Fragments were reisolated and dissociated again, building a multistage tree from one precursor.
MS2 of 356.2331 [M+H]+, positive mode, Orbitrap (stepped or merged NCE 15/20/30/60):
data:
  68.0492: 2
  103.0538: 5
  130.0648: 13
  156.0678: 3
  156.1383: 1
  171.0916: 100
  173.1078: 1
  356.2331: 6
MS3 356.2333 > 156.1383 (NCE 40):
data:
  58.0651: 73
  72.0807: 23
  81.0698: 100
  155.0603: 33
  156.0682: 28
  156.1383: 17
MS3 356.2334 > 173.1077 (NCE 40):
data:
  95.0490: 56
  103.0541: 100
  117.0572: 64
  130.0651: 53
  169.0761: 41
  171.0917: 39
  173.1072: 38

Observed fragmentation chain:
C21H30N3O2+ -(C12H12N2O)-> C9H18NO+
C21H30N3O2+ -(C10H17NO2)-> C11H13N2+
Formula	C21H29N3O2
Smiles	C1COCCC12CCC(CNCc1cn(-c3ccccc3)nc1C)C2O
Name	2-({[(3-methyl-1-phenyl-1H-pyrazol-4-yl)methyl]amino}methyl)-8-oxaspiro[4.5]decan-1-ol
